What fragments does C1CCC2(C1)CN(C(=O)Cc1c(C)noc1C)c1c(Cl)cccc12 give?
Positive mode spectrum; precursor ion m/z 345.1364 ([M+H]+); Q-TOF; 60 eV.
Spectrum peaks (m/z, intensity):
102.0345 / 0.159; 110.0609 / 0.136; 117.0578 / 0.132; 128.0512 / 0.208; 133.0526 / 0.125; 138.0111 / 0.198; 140.0266 / 0.349; 143.0738 / 0.236; 155.0733 / 0.129; 157.0527 / 0.310; 162.0110 / 0.436; 164.0266 / 1.000; 166.0058 / 0.730; 170.0972 / 0.112; 180.0213 / 0.291; 192.0215 / 0.186
Collision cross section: 183.0
